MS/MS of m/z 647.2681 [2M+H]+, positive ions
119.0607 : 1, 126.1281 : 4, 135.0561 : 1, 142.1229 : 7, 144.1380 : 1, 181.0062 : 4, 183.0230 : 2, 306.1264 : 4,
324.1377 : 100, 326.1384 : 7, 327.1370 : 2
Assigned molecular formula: C15H21N3O3S
Suggested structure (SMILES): CC1(C)CC(O)CCN(S(=O)(=O)c2c[nH]c3ncccc23)C1
Instrument: Bruker timsTOF Pro 2
Which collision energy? stepped 20/40/60 eV
Collision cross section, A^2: 256.1
